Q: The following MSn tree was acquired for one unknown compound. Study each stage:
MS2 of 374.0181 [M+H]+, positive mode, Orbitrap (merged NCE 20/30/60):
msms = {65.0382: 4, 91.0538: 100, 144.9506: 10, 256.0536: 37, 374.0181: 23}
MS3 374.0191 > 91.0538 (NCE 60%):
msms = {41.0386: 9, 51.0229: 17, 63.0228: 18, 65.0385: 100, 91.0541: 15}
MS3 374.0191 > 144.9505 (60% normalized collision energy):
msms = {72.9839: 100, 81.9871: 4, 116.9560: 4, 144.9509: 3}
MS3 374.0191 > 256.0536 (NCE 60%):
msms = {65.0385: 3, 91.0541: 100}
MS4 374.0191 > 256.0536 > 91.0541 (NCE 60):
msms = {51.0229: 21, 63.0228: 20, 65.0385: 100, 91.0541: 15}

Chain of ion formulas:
C17H13ClN3OS2+ -(C10H6ClN3OS2)-> C7H7+
C17H13ClN3OS2+ -(C12H11N3S)-> C5H2ClOS+
C17H13ClN3OS2+ -(C4H3ClS)-> C13H10N3OS+ -(C6H3N3OS)-> C7H7+
{"formula": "C17H12ClN3OS2", "smiles": "N#Cc1c(NCc2ccccc2)sc(C(=O)c2ccc(Cl)s2)c1N"}
